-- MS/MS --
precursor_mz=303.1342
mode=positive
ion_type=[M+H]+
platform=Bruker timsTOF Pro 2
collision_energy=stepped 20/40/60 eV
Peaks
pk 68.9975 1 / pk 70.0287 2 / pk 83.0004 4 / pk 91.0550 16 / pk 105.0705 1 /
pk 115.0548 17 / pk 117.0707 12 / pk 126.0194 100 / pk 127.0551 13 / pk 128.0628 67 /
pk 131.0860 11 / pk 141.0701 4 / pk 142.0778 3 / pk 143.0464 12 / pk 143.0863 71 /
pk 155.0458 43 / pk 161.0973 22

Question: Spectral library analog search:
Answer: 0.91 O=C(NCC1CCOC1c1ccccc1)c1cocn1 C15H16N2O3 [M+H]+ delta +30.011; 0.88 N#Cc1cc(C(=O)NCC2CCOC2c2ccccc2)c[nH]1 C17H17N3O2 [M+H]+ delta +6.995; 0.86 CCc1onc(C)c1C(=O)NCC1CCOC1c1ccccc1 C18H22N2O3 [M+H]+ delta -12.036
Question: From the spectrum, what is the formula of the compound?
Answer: C16H18N2O4
Question: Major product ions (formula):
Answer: 161.0973 C11H13O+; 155.0458 C6H7N2O3+; 143.0863 C11H11+; 128.0628 C10H8+; 126.0194 C5H4NO3+
Question: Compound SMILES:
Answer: c1ccc(C2OCCC2CNC(=O)c2cc(OC)no2)cc1
